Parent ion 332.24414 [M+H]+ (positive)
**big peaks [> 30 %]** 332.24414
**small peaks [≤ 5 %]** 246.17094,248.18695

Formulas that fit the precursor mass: C18H37NS2 (+0.4 ppm), C18H29N5O (-1.0 ppm), C13H29F4N5 (+2.9 ppm), C17H33NO5 (+3.0 ppm), C15H30FN5O2 (-4.5 ppm). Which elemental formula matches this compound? C18H29N5O. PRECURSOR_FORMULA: C18H30N5O+. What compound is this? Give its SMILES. CC(C)(C)C(=O)N1CCN(c2ccc(N3CCCCC3)nn2)CC1. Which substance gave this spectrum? 2,2-DIMETHYL-1-{4-[6-(PIPERIDIN-1-YL)PYRIDAZIN-3-YL]PIPERAZIN-1-YL}PROPAN-1-ONE. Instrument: Orbitrap ID-X. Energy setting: NCE 20.
